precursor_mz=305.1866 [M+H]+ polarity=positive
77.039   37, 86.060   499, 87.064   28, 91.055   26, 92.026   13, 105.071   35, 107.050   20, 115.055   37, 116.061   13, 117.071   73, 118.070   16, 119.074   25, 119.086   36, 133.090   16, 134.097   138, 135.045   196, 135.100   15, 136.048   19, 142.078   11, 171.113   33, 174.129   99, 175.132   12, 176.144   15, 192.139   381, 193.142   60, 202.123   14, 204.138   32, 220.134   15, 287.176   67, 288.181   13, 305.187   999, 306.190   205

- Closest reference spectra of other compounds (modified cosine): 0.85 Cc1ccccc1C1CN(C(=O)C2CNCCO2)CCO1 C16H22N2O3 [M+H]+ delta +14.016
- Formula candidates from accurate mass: C17H24N2O3 (+2.1 ppm), C15H26F2N2S (+2.8 ppm), C16H29ClO3 (-3.9 ppm), C15H21FN6 (-6.1 ppm), C12H22F2N6O (-9.8 ppm); 15 CHNOPSFCl formulas within 10 ppm
- What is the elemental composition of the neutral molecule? C17H24N2O3
- Which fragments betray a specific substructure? 77.039 = phenyl
- Determine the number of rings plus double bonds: 7
- Top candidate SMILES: Cc1ccccc1C1CN(C(=O)C2CNCCO2)C(C)CO1
- Best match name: 5-methyl-2-(2-methylphenyl)-4-(morpholine-2-carbonyl)morpholine
- MS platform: Bruker timsTOF Pro 2
- Energy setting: stepped 20/40/60 eV
- CCS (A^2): 170.7
